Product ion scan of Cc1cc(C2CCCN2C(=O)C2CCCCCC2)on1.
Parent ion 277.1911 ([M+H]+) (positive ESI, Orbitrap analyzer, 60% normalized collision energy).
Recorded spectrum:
42.034 : 2; 53.038 : 5; 55.054 : 100; 65.038 : 3; 67.054 : 11; 69.070 : 7; 70.065 : 69; 79.054 : 2; 81.033 : 2; 82.028 : 8; 93.057 : 3; 95.049 : 3; 96.080 : 4; 97.101 : 17; 112.075 : 11; 124.075 : 6; 136.075 : 5
